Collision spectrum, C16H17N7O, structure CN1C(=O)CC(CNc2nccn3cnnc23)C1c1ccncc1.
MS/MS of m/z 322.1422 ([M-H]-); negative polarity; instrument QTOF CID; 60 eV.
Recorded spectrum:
Tall [over 30%]: 134.0465 107.0373. Medium [5 to 30%]: 158.0477 94.0404 92.0256 106.0287 93.0220. Short [up to 5%]: 106.0406.
CCS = 178.3
